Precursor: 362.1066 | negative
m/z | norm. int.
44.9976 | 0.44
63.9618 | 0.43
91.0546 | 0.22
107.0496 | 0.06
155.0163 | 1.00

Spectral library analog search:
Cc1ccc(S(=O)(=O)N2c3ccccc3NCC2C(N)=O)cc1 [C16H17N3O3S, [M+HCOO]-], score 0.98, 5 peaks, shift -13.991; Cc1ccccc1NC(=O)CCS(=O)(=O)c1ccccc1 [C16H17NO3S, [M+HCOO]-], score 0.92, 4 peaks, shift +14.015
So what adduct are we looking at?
[M+HCOO]-
Uncharged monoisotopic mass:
317.1086
What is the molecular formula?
C17H19NO3S
Parent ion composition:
C18H20NO5S-
Interpreted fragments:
91.0546 C7H7-; 63.9618 O2S-
Functional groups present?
amide, sulfone, benzene ring
What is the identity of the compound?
N-phenyl-4-tosylbutanamide
Assigned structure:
Cc1ccc(S(=O)(=O)CCCC(=O)Nc2ccccc2)cc1
Instrument:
Orbitrap ID-X
CE:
NCE 60
